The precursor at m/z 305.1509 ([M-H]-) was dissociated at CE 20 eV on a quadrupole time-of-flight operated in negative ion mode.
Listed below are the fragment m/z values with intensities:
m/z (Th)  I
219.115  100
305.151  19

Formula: C16H22N2O4
Fragments: 219.115 C12H15N2O2-
Groups: carboxylic acid; amide; phenol; tertiary amine; benzene ring; piperazine
Smiles: Cc1ccc(C(=O)N2CCN(C(C)CC(=O)O)CC2)c(O)c1
